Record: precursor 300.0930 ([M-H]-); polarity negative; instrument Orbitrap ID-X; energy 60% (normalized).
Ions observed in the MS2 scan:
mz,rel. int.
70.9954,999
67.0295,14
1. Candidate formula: C14H15N5OS
2. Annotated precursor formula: C14H14N5OS-
3. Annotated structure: Cc1nc(-n2cccc2)sc1C(=O)NCCn1cccn1
